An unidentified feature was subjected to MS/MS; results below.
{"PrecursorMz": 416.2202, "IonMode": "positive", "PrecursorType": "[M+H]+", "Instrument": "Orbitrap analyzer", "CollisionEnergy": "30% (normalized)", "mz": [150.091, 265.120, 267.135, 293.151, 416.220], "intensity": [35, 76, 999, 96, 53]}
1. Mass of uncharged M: 415.2121
2. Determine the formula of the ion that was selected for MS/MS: C23H26N7O+
3. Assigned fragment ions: 293.151 C16H17N6+; 267.135 C14H15N6+; 265.120 C14H13N6+; 150.091 C9H12NO+
4. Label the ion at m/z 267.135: C14H15N6+
5. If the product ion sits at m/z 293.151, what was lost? C7H9NO
6. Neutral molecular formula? C23H25N7O
7. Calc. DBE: 15
8. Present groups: methoxy; aniline nitrogen; benzene ring; piperazine; pyrazole; pyrimidine
9. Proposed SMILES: COc1ccccc1N1CCN(c2nc(Nc3ccccc3)c3cnn(C)c3n2)CC1
